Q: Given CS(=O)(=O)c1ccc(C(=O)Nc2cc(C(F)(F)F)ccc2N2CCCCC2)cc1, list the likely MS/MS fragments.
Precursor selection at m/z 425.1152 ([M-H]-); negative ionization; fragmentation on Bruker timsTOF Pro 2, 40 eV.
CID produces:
78.985 4, 139.993 16 C6H4O2S-, 155.017 92 C7H7O2S-, 251.080 4 C13H10F3N2-, 269.090 14 C13H12F3N2O-, 339.042 2 C15H10F3N2O2S-, 346.130 45, 425.115 100 C20H20F3N2O3S-
CCS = 201.2
